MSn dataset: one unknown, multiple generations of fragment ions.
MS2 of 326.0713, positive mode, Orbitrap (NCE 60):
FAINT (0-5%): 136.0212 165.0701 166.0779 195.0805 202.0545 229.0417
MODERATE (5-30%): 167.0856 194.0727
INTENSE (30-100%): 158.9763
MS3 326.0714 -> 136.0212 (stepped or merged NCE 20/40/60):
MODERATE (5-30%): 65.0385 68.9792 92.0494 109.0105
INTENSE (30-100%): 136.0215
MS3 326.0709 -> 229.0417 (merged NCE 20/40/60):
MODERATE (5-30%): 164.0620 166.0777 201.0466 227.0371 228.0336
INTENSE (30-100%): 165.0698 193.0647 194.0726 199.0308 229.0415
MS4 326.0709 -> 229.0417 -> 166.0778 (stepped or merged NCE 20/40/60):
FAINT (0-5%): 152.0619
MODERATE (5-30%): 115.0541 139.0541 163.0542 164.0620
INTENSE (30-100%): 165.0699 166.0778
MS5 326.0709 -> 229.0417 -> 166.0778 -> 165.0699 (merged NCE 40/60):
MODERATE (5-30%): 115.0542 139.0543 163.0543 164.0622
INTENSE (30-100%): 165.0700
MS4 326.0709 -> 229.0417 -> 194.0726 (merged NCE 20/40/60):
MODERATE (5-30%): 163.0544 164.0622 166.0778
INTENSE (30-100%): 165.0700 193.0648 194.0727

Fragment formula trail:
C16H18Cl2NO2+ -(C2H8ClNO)-> C14H10ClO+ -(Cl)-> C14H10O+
{"adduct": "[M+H]+", "formula": "C16H17Cl2NO2", "name": "2-({3-[(2,4-dichlorobenzyl)oxy]benzyl}amino)ethanol", "smiles": "OCCNCc1cccc(OCc2ccc(Cl)cc2Cl)c1"}
